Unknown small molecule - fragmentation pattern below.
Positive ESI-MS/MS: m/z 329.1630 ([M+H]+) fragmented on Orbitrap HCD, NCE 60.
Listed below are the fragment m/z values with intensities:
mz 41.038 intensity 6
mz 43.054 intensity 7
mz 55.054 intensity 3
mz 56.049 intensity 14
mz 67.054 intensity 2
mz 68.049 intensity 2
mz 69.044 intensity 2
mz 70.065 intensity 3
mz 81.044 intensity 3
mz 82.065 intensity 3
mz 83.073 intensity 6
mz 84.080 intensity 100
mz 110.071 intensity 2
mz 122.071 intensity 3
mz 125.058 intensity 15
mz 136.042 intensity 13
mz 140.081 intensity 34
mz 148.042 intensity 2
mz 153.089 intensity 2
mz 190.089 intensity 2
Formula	C14H24N4O3S
Smiles	c1(OC2CCCN(S(=O)(=O)CCC)C2)nccnc1N(C)C
